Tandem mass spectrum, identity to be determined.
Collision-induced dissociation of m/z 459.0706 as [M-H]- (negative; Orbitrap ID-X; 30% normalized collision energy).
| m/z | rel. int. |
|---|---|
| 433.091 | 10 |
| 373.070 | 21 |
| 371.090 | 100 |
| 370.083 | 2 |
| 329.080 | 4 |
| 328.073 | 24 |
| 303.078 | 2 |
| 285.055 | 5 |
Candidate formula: C25H16O9
State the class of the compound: Benzopyrans / 1-benzopyrans
Proposed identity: 5-Carboxyfluorescein diacetate
Best-matching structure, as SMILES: CC(=O)Oc1ccc2c(c1)Oc1cc(OC(C)=O)ccc1C21OC(=O)c2cc(C(=O)O)ccc21
